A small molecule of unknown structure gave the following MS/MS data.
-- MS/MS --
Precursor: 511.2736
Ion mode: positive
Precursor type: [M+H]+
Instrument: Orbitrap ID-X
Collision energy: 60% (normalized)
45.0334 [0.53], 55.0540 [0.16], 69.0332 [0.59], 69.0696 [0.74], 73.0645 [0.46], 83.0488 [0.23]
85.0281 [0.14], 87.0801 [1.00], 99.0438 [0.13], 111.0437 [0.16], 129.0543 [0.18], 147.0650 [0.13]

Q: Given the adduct [M+H]+, what is the neutral mass? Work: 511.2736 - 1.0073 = 510.2663 Da.
Got 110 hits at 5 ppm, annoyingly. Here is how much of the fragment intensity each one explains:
C20H34N10O6 +0.1 ppm, 100%
C24H43FO8S +0.1 ppm, 100%
C23H42O12 -2.6 ppm, 100%
Rather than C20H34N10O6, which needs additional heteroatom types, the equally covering C23H42O12 is selected (-2.6 ppm, RDBE 3).
Observed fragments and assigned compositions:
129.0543 C6H9O3+, loss of C17H34O9
111.0437 C6H7O2+, loss of C17H36O10
87.0801 C5H11O+, loss of C18H32O11
83.0488 C5H7O+, loss of C18H36O11
73.0645 C4H9O+, loss of C19H34O11
69.0696 C5H9+, loss of C18H34O12
69.0332 C4H5O+, loss of C19H38O11
55.0540 C4H7+, loss of C19H36O12
45.0334 C2H5O+, loss of C21H38O11
Structure: CCC(C)C(O)C(=O)OC(C(=O)OC(C(=O)OCC(O)C(O)C(O)C(O)CO)C(C)CC)C(C)C (C23H42O12).
Because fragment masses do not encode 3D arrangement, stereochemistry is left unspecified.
